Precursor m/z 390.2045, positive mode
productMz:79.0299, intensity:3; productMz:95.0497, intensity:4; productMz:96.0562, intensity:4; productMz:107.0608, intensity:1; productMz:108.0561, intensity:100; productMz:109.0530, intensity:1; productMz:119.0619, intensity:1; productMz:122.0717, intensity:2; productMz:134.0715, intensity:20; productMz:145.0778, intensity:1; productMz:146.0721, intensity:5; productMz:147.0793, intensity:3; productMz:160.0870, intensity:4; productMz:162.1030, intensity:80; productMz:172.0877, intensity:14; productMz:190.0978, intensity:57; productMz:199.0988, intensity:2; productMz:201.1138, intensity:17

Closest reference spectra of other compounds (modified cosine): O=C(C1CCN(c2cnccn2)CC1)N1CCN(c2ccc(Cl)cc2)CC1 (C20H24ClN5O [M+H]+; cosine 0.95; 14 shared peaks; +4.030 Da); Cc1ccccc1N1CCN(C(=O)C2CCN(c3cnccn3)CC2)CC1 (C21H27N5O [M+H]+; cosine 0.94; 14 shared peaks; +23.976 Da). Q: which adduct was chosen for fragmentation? [M+H]+. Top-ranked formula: C21H23N7O. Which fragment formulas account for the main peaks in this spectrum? 201.1138 C11H13N4+, 190.0978 C10H12N3O+, 162.1030 C9H12N3+, 134.0715 C7H8N3+, 108.0561 C5H6N3+. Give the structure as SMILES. O=C(Nc1ccc(-c2nc(C3CC3)n[nH]2)cc1)C1CCN(c2cnccn2)CC1. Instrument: Bruker timsTOF Pro 2. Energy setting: 40 eV. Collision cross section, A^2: 206.6.
